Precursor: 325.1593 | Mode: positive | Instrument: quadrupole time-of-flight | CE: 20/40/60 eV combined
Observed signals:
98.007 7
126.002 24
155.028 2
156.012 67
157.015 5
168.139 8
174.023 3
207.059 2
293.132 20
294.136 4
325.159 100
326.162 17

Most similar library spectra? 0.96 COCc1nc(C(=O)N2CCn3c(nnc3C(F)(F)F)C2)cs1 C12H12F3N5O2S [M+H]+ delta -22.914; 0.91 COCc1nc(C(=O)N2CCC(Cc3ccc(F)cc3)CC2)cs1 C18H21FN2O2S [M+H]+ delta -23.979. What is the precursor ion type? [M+H]+. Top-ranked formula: C16H24N2O3S. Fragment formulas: 293.132 C15H21N2O2S+, 168.139 C10H18NO+, 156.012 C6H6NO2S+, 126.002 C5H4NOS+, 98.007 C4H4NS+. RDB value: 6. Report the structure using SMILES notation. COCc1nc(C(=O)N2CCC(C3CCCOC3)CC2)cs1.
